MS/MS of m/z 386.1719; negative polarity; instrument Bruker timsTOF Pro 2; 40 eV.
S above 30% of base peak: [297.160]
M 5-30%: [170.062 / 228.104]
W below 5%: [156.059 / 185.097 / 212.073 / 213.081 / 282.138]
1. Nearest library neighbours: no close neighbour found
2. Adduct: [M+HCOO]-
3. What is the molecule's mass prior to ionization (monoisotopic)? 341.1739
4. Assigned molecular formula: C19H23N3O3
5. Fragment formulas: 297.160 C18H21N2O2-; 228.104 C14H14NO2-; 170.062 C11H8NO-
6. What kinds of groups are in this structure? amide; methoxy; urea; benzene ring; piperidine
7. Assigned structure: COc1ccc2cc(CNC(=O)C3CCCN(C(N)=O)C3)ccc2c1
